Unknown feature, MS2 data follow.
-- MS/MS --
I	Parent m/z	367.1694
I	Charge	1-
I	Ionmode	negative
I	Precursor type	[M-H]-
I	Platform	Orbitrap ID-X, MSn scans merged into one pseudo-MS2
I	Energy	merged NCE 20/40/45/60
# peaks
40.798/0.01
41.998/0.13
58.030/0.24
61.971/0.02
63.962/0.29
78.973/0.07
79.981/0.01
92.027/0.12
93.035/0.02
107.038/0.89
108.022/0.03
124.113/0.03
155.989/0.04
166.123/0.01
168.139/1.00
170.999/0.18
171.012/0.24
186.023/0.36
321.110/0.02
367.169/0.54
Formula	C18H28N2O4S
Smiles	C1CCCCC(NC(=O)CCNS(=O)(=O)c2ccc(OC)cc2)CC1
